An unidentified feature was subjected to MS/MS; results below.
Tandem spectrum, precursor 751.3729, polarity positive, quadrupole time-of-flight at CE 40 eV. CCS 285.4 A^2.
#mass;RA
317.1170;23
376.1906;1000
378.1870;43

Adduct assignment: [2M+H]+
What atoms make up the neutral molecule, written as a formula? C19H26ClN5O
Deduced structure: CCCN(C(=O)c1nc(C(C)C)n(-c2ccccc2Cl)n1)C1CCNC1
What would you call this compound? 1-(2-chlorophenyl)-5-(propan-2-yl)-N-propyl-N-(pyrrolidin-3-yl)-1H-1,2,4-triazole-3-carboxamide
